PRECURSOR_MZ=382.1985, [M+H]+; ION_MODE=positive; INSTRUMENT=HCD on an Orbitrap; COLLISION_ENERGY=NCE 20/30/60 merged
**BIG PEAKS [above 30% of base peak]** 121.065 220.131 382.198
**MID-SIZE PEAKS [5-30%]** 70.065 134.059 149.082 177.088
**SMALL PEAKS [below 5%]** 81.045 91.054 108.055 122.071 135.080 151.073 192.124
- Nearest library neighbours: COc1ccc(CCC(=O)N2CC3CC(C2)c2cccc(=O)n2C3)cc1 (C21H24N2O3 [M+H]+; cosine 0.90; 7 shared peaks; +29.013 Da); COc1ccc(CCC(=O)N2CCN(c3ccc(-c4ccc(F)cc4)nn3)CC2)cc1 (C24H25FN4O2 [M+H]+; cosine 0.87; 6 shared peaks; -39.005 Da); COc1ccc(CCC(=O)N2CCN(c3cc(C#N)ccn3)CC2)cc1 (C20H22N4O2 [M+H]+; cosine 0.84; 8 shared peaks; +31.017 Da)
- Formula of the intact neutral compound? C19H23N7O2
- Peak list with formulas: 220.131 C9H14N7+, 177.088 C7H9N6+, 121.065 C8H9O+, 70.065 C4H8N+
- Lost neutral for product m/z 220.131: C10H10O2
- Elucidated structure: COc1ccc(CCC(=O)N2CCN(c3ncnc4c3nnn4C)CC2)cc1
